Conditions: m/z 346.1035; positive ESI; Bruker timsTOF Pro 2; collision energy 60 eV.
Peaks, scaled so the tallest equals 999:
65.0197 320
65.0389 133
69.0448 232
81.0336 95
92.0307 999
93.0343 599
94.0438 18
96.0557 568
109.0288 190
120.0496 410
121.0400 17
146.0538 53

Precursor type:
[M+H]+
Formulas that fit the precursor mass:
C14H17F2N3O3S (+1.0 ppm), C13H19ClF3NO4 (+2.2 ppm), C7H17F5N5O3P (-7.8 ppm), C12H19N5O3S2 (+9.5 ppm); 83 CHNOPSFCl formulas within 10 ppm
Write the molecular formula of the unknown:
C14H17F2N3O3S
Which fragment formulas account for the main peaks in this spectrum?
146.0538 C5H6F2N3+; 96.0557 C4H6N3+; 69.0448 C3H5N2+; 65.0389 C5H5+; 65.0197 C2H3F2+
Connectivity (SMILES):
CC(C)Oc1ccc(S(=O)(=O)Nc2cnn(CC(F)F)c2)cc1
